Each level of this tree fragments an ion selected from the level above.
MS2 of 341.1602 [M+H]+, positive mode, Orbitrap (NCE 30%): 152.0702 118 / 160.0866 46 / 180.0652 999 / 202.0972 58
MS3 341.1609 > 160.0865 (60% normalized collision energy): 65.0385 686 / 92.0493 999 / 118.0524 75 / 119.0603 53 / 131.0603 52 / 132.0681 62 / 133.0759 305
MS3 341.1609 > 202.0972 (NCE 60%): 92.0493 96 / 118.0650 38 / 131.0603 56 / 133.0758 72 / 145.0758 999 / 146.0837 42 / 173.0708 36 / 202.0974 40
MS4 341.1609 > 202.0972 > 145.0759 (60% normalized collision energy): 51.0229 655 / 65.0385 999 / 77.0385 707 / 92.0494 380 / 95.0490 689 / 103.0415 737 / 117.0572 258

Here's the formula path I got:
C18H21N4O3+ -(C9H11NO3)-> C9H10N3+
C18H21N4O3+ -(C7H9NO2)-> C11H12N3O+ -(C2H3NO)-> C9H9N2+
Determine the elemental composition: C18H20N4O3
Output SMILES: COc1cn(CC(=O)NCc2nc3ccccc3n2C)c(C)cc1=O
